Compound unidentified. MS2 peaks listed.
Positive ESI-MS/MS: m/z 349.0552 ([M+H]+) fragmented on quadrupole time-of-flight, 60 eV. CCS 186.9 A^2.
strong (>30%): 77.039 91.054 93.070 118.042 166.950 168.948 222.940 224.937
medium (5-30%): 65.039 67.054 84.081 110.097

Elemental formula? C16H17BrN2O2
Deduced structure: O=C(NC1CC2CCC(C1)N2)c1cc2cc(Br)ccc2o1
